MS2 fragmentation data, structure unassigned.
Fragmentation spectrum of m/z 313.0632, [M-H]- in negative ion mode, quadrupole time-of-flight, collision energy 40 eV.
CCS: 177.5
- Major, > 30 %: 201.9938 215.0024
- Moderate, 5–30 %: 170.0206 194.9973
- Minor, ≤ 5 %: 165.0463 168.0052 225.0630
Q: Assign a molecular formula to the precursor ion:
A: C14H12F3N2OS-
Q: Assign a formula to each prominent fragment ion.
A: 215.0024 C9H4F3NS-, 201.9938 C8H3F3NS-, 170.0206 C8H3F3N-
Q: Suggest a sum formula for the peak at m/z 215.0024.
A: C9H4F3NS-
Q: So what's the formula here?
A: C14H13F3N2OS
Q: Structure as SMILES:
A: CC(Sc1ccc(C#N)c(C(F)(F)F)c1)C(=O)NC1CC1
Q: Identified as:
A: 2-{[4-cyano-3-(trifluoromethyl)phenyl]sulfanyl}-N-cyclopropylpropanamide
